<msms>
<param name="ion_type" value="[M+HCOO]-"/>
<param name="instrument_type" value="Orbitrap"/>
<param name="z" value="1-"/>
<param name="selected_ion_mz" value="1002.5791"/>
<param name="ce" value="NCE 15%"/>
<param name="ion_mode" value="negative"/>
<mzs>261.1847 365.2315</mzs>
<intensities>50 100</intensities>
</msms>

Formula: C53H83NO14
Precursor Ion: C54H84NO16-
Class: Phenylpropanoids and polyketides / Macrolide lactams
Name: 001, RAD
Smiles: COC1CC2CCC(C)C(O)(O2)C(=O)C(=O)N2CCCCC2C(=O)OC(C(C)CC2CCC(OCCO)C(OC)C2)CC(=O)C(C)C=C(C)C(O)C(OC)C(=O)C(C)CC(C)C=CC=CC=C1C
